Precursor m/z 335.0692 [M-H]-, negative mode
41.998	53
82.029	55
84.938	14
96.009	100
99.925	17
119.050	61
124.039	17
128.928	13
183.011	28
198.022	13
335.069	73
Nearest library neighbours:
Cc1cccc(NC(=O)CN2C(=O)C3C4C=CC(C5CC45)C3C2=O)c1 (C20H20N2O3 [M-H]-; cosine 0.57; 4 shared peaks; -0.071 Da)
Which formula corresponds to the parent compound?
C15H16N2O5S
Key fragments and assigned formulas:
183.011 C8H7O3S-; 119.050 C8H7O-; 96.009 C4H2NO2-; 82.029 C4H4NO-; 41.998 CNO-
IHD?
9
Candidate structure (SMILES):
CC(=O)c1cccc(S(=O)(=O)N2CC(N3C(=O)CCC3=O)C2)c1
Instrument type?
Orbitrap ID-X, MSn scans merged into one pseudo-MS2
Collision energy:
stepped or merged NCE 20/30/40/60
